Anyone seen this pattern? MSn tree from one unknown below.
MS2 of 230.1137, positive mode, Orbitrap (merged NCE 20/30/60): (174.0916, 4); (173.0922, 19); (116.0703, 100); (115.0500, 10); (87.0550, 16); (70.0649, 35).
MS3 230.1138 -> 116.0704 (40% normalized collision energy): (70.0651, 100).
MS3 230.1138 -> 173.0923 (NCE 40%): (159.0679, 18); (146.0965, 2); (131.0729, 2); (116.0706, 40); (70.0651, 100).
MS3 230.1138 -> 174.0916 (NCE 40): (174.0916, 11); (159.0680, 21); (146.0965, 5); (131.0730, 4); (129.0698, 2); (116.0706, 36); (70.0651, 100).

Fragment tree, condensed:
C9H16N3O4+ -(C4H6N2O2)-> C5H10NO2+
C9H16N3O4+ -(C2H3NO)-> C7H13N2O3+
What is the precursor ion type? [M+H]+. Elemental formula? C9H15N3O4. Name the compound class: Amino acids, peptides, and analogues. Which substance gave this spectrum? H-Gly-Gly-Pro-OH. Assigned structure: NCC(=O)NCC(=O)N1CCCC1C(=O)O.
